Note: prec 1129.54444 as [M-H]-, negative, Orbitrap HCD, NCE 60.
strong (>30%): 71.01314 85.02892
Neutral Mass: 1130.5509
Formula: C55H86O24
Fragments: 85.02892 C4H5O2-
Class: Terpene glycosides
Groups: carboxylic acid; ester; alcohol; glycoside
Smiles: C(O)C1OC(OC2C(C(=O)O)OC(OC3CCC4(C)C(CCC5(C)C4CC=C4C6CC(C)(C)C(OC(=O)C(C)=CC)C(OC(C)=O)C6(CO)C(O)CC45C)C3(C)CO)C(OC3OC(CO)C(O)C(O)C3O)C2O)C(O)C(O)C1O
Name: beta-Escin
Main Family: Sapindaceae
